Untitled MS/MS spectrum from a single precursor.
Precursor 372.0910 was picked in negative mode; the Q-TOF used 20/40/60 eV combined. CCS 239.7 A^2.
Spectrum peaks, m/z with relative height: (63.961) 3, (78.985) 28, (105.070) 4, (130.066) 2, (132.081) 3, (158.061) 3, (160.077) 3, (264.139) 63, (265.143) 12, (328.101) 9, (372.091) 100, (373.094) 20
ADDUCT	[M-H]-
NEUTRAL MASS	373.0984
PRECURSOR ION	C19H18NO5S-
FRAGMENTS	328.101 C18H18NO3S-; 160.077 C10H10NO-; 158.061 C10H8NO-; 132.081 C9H10N-; 105.070 C8H9-; 78.985 CH3O2S-
NEUTRAL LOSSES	CO2 (carbon dioxide) to 328.101
FORMULA	C19H19NO5S
RDBE	11
GROUPS	carboxylic acid; amide; benzene ring
SMILES	CS(=O)(=O)Cc1cccc(C(=O)N2Cc3ccccc3CC2C(=O)O)c1
